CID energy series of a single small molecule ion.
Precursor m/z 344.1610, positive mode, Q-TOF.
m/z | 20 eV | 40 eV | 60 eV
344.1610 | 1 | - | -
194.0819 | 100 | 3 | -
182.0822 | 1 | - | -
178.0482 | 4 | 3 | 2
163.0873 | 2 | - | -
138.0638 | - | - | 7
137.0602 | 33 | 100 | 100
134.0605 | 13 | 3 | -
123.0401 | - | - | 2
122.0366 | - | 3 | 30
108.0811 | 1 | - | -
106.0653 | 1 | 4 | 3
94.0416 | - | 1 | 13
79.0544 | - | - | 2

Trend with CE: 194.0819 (C10H12NO3+) dominant early, 137.0602 (C8H9O2+) dominant late.
{"adduct": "[M+H]+", "fragments": "194.0819 C10H12NO3+; 137.0602 C8H9O2+; 134.0605 C8H8NO+", "formula": "C18H21N3O4", "smiles": "COc1cc(CNC(=O)c2cccn2C2CC2)ccc1OCC(N)=O"}
